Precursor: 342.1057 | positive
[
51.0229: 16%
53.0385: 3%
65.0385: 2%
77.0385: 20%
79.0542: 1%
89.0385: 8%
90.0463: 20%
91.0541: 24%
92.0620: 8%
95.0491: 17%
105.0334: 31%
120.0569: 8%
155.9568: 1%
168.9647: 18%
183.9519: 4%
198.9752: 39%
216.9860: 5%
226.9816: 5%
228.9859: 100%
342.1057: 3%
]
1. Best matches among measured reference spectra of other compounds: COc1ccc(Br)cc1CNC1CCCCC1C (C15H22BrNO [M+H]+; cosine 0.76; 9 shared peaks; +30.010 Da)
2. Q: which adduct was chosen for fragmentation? [M+H]+
3. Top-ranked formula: C16H24BrNO2
4. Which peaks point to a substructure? 91.0541 = benzyl/tropylium, 77.0385 = phenyl
5. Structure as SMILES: Brc1cc(CNC2CCCCCC2)c(OC)cc1OC
6. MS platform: Orbitrap ID-X, MSn scans merged into one pseudo-MS2
7. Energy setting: stepped or merged NCE 15/20/40/60
